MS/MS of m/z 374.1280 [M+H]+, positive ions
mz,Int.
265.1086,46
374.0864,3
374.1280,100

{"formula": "C17H19N5O3S", "smiles": "CN(C)S(=O)(=O)N1CCc2c(nc3cc(-c4ccccc4)[nH]n3c2=O)C1", "name": "N~6~,N~6~-DIMETHYL-9-OXO-2-PHENYL-5,7,8,9-TETRAHYDROPYRAZOLO[1,5-A]PYRIDO[3,4-D]PYRIMIDINE-6(1H)-SULFONAMIDE", "instrument": "Orbitrap ID-X", "collision_energy": "20% (normalized)"}
